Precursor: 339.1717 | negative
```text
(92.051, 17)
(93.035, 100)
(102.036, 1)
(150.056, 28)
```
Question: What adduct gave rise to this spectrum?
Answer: [M-H]-
Question: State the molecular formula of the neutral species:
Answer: C20H24N2O3
Question: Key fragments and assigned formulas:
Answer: 150.056 C8H8NO2-; 93.035 C6H5O-; 92.051 C6H6N-
Question: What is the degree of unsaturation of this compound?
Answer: 10
Question: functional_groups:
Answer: amide, benzene ring
Question: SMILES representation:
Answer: c1(C(=O)NC)ccccc1OCC(=O)NC(C)Cc1ccccc1C
Question: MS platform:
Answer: Bruker timsTOF Pro 2
Question: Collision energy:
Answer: 60 eV
Question: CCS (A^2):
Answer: 183.5
